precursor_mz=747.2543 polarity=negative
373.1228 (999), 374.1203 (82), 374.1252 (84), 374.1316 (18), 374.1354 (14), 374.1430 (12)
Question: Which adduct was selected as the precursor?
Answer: [2M-H]-
Question: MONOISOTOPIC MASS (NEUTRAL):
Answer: 374.1300
Question: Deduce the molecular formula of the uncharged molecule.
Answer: C19H22N2O4S
Question: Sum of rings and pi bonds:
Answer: 10
Question: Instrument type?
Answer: Bruker timsTOF Pro 2
Question: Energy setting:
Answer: 20 eV
Question: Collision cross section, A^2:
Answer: 262.6
